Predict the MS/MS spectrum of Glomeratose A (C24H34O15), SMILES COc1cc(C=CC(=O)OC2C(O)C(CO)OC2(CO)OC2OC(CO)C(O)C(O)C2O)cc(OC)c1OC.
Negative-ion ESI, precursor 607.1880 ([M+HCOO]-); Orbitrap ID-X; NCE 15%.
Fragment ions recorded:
peak 87.0083 / 0.02 (C3H3O3-)
peak 89.0238 / 0.02 (C3H5O3-)
peak 113.0238 / 0.03 (C5H5O3-)
peak 143.0342 / 0.03 (C6H7O4-)
peak 161.0450 / 0.04 (C6H9O5-)
peak 179.0554 / 0.07 (C6H11O6-)
peak 237.0761 / 0.97 (C12H13O5-)
peak 323.0976 / 1.00 (C12H19O10-)
peak 561.1823 / 0.59 (C24H33O15-)
peak 607.1887 / 0.05
